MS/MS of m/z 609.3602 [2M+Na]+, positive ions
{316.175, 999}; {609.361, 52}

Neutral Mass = 293.1852
Formula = C14H23N5O2
Fragments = 316.175 C14H23N5NaO2+
Instrument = Bruker timsTOF Pro 2
Collision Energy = 20 eV
Ccs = 257.1
